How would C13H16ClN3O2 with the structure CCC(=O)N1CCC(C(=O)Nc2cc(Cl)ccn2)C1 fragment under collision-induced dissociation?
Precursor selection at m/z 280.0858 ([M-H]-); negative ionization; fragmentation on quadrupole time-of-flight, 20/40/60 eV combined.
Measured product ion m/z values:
91.0307;0.067,112.0775;0.029,127.0073;0.694,224.0601;0.622,280.0865;1.000
CCS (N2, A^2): 169.6
